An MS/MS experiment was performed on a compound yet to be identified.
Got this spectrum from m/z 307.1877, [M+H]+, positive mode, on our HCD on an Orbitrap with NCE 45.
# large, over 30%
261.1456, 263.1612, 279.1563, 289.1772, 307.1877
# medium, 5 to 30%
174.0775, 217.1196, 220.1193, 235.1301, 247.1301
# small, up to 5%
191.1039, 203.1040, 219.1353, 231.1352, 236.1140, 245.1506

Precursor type [M+H]+; M(neutral) = 307.1877 - 1.0073 = 306.1804 Da.
9 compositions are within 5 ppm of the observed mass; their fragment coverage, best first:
C14H22N6O2 0.0 ppm, 100%
C16H25F3O2 -0.8 ppm, 94%
C14H30N2OS2 +1.5 ppm, 87%
C9H22F4N6O +4.3 ppm, 40%
Unlike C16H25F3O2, C14H22N6O2 can explain m/z 220.1193, namely as C10H14N5O+.
The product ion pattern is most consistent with C14H22N6O2 (mass error 0.0 ppm, RDBE 7).
MS2 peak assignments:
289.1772 C14H21N6O+, loss of water (H2O)
279.1563 C12H19N6O2+, loss of ethylene (C2H4)
263.1612 C12H19N6O+, loss of C2H4O
261.1456 C12H17N6O+, loss of C2H6O
217.1196 C10H13N6+, loss of C4H10O2
Final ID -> CCN(CCO)c1nc(N2CCOCC2)c2cnn(C)c2n1 | C14H22N6O2
